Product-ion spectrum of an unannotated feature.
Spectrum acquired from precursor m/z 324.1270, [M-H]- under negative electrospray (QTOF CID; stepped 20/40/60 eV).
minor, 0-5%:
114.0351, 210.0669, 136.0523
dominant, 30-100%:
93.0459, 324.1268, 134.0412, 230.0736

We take [M-H]-, so the intact neutral weighs 324.1270 + 1.0073 = 325.1343 Da.
Taking C17H16FN5O from the 39 candidates at 10 ppm (+1.2 ppm error, RDBE 12).
Peak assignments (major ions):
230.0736 C12H9FN3O-, loss of C5H6N2
93.0459 C5H5N2-, loss of C12H10FN3O
Best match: Cc1nnccc1C(=O)NCCc1ccn(-c2ccc(F)cc2)n1 [C17H16FN5O]
